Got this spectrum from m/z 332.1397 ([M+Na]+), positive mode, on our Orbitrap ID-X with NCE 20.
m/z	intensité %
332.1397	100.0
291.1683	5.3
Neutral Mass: 309.1511
Formula: C15H23N3O2S
